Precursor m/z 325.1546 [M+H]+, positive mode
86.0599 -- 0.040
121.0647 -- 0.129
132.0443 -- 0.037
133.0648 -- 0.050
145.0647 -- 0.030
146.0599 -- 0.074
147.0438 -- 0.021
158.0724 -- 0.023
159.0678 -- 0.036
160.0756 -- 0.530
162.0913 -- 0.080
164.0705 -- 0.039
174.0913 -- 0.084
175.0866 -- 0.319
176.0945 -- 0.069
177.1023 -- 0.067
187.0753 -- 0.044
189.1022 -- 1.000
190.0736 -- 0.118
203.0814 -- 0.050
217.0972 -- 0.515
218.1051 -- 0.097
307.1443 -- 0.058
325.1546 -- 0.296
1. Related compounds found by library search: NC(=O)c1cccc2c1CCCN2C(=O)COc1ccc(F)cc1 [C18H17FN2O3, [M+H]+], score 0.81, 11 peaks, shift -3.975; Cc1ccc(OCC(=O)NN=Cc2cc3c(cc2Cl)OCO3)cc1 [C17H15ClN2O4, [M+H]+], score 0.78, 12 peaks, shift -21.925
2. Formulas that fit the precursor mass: C19H20N2O3 (-0.2 ppm), C11H22ClFN6O2 (-1.1 ppm), C14H21ClN6O (+2.4 ppm); 20 CHNOPSFCl formulas within 5 ppm
3. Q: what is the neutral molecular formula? C19H20N2O3
4. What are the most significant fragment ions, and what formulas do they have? 218.1051 C12H14N2O2+; 217.0972 C12H13N2O2+; 190.0736 C10H10N2O2+; 189.1022 C11H13N2O+; 175.0866 C10H11N2O+; 162.0913 C10H12NO+; 160.0756 C10H10NO+; 121.0647 C8H9O+
5. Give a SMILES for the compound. Cc1ccc(OCC(=O)NN=C2CCOc3c(C)cccc32)cc1
6. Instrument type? Orbitrap ID-X
7. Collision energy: NCE 30%
